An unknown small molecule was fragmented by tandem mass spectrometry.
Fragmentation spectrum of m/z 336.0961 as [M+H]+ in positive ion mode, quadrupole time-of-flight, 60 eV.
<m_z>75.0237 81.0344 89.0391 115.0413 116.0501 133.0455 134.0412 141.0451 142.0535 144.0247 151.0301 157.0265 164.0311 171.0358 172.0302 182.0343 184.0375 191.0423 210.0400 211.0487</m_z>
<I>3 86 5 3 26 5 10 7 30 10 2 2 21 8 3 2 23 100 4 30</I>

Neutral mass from [M+H]+: 336.0961 - 1.0073 = 335.0888 Da.
formula_candidates=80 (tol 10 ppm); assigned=C16H12F3N3O2; error=+2.0 ppm; rdbe=11
Breaking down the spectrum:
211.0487 C10H6F3N2+, loss of C6H7NO2
210.0400 C10H5F3N2+, loss of C6H8NO2
171.0358 C10H4FN2+, loss of C6H9F2NO2
141.0451 C9H5N2+, loss of C7H8F3NO2
89.0391 C7H5+, loss of C9H8F3N3O2
Our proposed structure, O=C(NCc1ccoc1)c1cccc(-n2nccc2C(F)(F)F)c1, matches the formula C16H12F3N3O2.
